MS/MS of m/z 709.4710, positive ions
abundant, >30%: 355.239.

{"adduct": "[2M+H]+", "formula": "C22H30N2O2", "rdbe": "9", "smiles": "C(=O)(c1cccc(NC(=O)C23CC4CC(CC(C4)C2)C3)c1)N(CC)CC", "instrument": "Bruker timsTOF Pro 2", "collision_energy": "40 eV", "ccs": "270.9"}
